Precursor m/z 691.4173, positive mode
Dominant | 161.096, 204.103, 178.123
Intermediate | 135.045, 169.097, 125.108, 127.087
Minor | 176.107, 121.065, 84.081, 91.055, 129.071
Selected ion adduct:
[2M+H]+
Identify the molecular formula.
C19H27N3O3
Formula, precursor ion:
C38H55N6O6+
For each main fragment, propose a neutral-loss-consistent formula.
204.103 C12H14NO2+, 178.123 C11H16NO+, 161.096 C11H13O+
Name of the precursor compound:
N-(1-acetylpiperidin-4-yl)-3-(4-methoxyphenyl)pyrrolidine-1-carboxamide
What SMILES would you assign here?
COc1ccc(C2CCN(C(=O)NC3CCN(C(C)=O)CC3)C2)cc1
Instrument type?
Bruker timsTOF Pro 2
Collision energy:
60 eV
Collision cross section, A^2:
269.6
